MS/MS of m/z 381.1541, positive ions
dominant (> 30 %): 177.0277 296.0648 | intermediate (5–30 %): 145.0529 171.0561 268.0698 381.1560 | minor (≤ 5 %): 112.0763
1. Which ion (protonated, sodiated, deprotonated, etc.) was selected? [M+H]+
2. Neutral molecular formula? C18H19F3N4O2
3. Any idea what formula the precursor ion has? C18H20F3N4O2+
4. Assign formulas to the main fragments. 296.0648 C13H9F3N3O2+; 268.0698 C12H9F3N3O+; 177.0277 C6H4F3N2O+
5. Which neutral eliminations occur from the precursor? C5H11N (piperidine) to 296.0648
6. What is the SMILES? O=C(Nc1cccc(C(=O)N2CCCCC2)c1)c1cnn(CC(F)(F)F)c1
7. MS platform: Bruker timsTOF Pro 2
8. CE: 40 eV
9. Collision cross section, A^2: 193.7
